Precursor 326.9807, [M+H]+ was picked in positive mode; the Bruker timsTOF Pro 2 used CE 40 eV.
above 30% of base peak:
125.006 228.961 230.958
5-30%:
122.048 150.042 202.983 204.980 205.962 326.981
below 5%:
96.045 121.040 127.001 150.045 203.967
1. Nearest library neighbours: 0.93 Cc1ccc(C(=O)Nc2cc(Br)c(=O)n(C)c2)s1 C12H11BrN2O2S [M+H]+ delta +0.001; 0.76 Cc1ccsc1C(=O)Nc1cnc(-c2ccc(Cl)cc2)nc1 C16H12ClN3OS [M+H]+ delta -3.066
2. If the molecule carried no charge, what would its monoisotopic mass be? 325.9725
3. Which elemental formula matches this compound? C12H11BrN2O2S
4. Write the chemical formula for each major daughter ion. 228.961 C7H6BrN2O2+; 202.983 C6H8BrN2O+; 150.042 C7H6N2O2+; 125.006 C6H5OS+; 122.048 C6H6N2O+
5. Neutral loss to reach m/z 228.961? C5H6S
6. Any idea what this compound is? N-(5-bromo-1-methyl-6-oxo-1,6-dihydropyridin-3-yl)-3-methylthiophene-2-carboxamide
7. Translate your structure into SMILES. C(=O)(Nc1cc(Br)c(=O)n(C)c1)c1sccc1C
